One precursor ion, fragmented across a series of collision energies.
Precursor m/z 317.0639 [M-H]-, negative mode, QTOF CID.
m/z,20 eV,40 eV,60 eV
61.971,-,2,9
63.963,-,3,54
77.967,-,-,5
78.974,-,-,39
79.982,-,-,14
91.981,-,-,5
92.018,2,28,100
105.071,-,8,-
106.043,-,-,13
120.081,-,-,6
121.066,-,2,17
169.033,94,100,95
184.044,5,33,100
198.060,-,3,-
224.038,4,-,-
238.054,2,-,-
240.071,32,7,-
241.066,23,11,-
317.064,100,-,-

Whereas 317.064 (C12H17N2O4S2-) is the most intense fragment under gentle conditions, 184.044 (C8H10NO2S-) prevails under harsh ones.
{"fragments": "184.044 C8H10NO2S-, 169.033 C8H9O2S-, 92.018 C2H6NOS-, 79.982 H2NO2S-, 78.974 HNO2S-, 63.963 O2S-", "formula": "C12H18N2O4S2", "smiles": "CCc1ccccc1S(=O)(=O)NCC(=O)N=S(C)(C)=O", "name": "N-[dimethyl(oxo)-lambda6-sulfanylidene]-2-(2-ethylbenzenesulfonamido)acetamide"}
